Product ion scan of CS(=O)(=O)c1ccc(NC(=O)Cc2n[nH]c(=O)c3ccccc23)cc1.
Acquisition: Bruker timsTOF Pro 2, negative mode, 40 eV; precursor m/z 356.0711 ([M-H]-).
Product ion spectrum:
102.0352;18
131.0374;3
132.0454;7
159.0570;100
170.0281;2
